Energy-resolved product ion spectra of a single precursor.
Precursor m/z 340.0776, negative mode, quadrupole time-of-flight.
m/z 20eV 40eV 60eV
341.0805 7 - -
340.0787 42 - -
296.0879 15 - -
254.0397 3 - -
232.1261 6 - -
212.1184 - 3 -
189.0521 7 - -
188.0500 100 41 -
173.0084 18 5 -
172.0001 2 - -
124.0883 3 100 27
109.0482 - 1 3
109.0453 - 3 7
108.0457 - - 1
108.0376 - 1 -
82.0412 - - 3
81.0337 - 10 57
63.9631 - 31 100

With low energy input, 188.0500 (C6H10N3O2S-) is the prominent product ion; with high energy input, 63.9631 (O2S-) is.
adduct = [M-H]-
fragments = 296.0879 C13H15FN3O2S-, 188.0500 C6H10N3O2S-, 173.0084 C7H6FO2S-, 124.0883 C6H10N3-, 63.9631 O2S-
formula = C14H16FN3O4S
smiles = CCCn1cc(NS(=O)(=O)c2cc(C(=O)O)cc(F)c2C)cn1
